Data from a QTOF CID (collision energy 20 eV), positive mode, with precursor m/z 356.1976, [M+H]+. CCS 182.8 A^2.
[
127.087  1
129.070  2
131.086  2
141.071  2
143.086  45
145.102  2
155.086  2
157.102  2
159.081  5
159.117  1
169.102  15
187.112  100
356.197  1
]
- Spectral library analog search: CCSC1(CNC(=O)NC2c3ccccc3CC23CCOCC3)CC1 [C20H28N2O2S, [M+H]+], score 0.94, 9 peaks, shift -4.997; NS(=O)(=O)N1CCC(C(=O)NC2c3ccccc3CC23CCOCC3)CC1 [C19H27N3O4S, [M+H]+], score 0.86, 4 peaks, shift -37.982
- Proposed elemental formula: C20H25N3O3
- Assign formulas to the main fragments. 187.112 C13H15O+, 169.102 C13H13+, 143.086 C11H11+
- Elucidated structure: CCc1onc(C)c1NC(=O)NC1c2ccccc2CC12CCOCC2
- Name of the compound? 1-{1,3-dihydrospiro[indene-2,4'-oxan]-3-yl}-3-(5-ethyl-3-methyl-1,2-oxazol-4-yl)urea
